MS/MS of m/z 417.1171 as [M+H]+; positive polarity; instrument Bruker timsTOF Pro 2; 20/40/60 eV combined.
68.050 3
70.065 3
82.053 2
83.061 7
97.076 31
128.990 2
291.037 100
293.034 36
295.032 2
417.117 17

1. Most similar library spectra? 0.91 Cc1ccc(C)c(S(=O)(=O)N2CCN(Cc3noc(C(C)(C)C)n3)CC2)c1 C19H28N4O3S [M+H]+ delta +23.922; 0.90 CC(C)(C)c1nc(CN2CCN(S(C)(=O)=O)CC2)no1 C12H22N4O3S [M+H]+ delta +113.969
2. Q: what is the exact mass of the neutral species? 416.1085
3. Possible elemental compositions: C16H25N4O3PS2 (-1.8 ppm), C17H22ClFN4O3S (+3.1 ppm), C15H24ClF2N2O5P (+4.5 ppm), C15H18F2N6O4S (+4.8 ppm), C20H24ClF2O3P (-5.1 ppm); 237 CHNOPSFCl formulas within 10 ppm
4. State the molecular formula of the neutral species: C17H22ClFN4O3S
5. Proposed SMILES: CC(C)(C)c1nc(CN2CCN(S(=O)(=O)c3ccc(F)c(Cl)c3)CC2)no1
